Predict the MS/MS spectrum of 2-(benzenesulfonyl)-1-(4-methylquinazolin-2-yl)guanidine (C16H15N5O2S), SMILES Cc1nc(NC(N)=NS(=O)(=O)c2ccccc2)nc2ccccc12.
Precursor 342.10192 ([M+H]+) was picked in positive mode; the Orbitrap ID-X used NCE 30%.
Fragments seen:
Abundant, above 30% of base peak: [141.00012 [C6H5O2S+]	325.07532 [C16H13N4O2S+]]
Less abundant, 5-30%: [95.04875	160.08661 [C9H10N3+]]
Low abundance, below 5%: [105.04431	342.10083 [C16H16N5O2S+]]
